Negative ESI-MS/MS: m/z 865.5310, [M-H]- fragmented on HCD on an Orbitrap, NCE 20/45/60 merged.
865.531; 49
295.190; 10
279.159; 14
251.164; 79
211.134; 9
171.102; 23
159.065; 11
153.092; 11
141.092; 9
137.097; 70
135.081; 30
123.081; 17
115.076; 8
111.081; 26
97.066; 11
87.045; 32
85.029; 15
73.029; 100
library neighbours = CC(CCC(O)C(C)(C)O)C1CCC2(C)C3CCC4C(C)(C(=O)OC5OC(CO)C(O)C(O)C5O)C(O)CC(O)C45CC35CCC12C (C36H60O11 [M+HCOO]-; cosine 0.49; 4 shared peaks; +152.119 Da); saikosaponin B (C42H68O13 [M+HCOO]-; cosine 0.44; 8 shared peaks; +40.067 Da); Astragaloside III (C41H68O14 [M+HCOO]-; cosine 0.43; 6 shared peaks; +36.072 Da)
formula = C47H78O14
fragments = 251.164 C15H23O3-; 137.097 C9H13O-; 135.081 C9H11O-; 87.045 C4H7O2-; 73.029 C3H5O2-
class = Lipids and lipid-like molecules > Fatty Acyls > Fatty acids and conjugates
np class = Polyketides; Polyethers
smiles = COC1CCC(OC2CC(C3(C)CCC4(CC(O)C(C)C(C(C)C=C(C)C(=O)C(C)CC(C)C(=O)O)O4)O3)OC3(OC(C4OC(O)(CO)C(C)CC4C)CC3C)C2C)OC1C
name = Dianemycin
